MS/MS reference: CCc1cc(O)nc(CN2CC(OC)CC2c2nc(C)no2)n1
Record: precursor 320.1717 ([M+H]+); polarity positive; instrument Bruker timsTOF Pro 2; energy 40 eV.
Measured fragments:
<peak_list>
<pt MZ="80.049" i="13"/>
<pt MZ="98.060" i="14"/>
<pt MZ="125.071" i="6"/>
<pt MZ="138.079" i="4"/>
<pt MZ="187.087" i="4"/>
<pt MZ="204.114" i="100"/>
<pt MZ="236.140" i="6"/>
</peak_list>
Ion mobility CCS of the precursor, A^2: 173.2
